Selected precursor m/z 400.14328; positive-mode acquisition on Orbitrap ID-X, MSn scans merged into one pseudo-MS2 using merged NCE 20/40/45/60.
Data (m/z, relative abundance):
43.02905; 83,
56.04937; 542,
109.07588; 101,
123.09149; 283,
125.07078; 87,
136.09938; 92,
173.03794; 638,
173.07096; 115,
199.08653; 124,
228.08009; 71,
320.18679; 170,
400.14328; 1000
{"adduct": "[M+H]+", "formula": "C19H21N5O3S", "groups": "sulfonamide, benzene ring, pyrazole", "smiles": "Cc1nn(C)c(C)c1S(=O)(=O)N1CC(n2nc(-c3ccccc3)ccc2=O)C1"}
